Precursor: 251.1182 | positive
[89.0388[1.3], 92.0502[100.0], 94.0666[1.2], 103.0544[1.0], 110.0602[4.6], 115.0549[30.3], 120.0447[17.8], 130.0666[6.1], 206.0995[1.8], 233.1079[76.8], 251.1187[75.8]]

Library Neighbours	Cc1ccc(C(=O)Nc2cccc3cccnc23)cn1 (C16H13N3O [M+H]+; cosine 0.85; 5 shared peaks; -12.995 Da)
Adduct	[M+H-NH3]+
Candidate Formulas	C16H17N3O (+1.2 ppm), C13H18FN3O2 (-3.1 ppm), C14H22NO2P (-5.0 ppm); 12 CHNOPSFCl formulas within 10 ppm
Formula	C16H17N3O
Neutral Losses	H2O (water) to 233.1079
Name	N-[(1R,2R)-1-amino-2,3-dihydro-1H-inden-2-yl]-6-methylpyridine-2-carboxamide
Smiles	Cc1cccc(C(=O)NC2Cc3ccccc3C2N)n1
Instrument	Bruker timsTOF Pro 2
Collision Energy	20/40/60 eV combined
Ccs	165.7
